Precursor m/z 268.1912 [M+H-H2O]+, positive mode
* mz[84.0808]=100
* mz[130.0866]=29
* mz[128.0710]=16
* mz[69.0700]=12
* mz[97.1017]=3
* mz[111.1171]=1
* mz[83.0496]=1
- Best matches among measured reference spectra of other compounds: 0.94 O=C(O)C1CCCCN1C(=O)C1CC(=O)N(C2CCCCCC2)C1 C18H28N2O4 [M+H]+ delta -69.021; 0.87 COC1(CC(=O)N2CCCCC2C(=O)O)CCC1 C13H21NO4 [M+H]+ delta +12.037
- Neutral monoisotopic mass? 285.1940
- Possible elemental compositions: C15H27NO4 (+1.7 ppm), C16H28FNS (+6.4 ppm), C13H24FN5O (-7.0 ppm), C8H24FN7O3 (+7.1 ppm); 6 CHNOPSFCl formulas within 10 ppm
- State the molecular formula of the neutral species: C15H27NO4
- Proposed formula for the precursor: C15H26NO3+
- Peak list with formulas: 130.0866 C6H12NO2+, 128.0710 C6H10NO2+, 97.1017 C7H13+, 84.0808 C5H10N+, 69.0700 C5H9+
- Key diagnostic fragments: 84.0808 = tetrahydropyridinium (piperidine type)
- SMILES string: CCCC(O)(CCC)CC(=O)N1CCCCC1C(=O)O
- Instrument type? Bruker timsTOF Pro 2
- CE: 40 eV
- CCS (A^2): 164.7
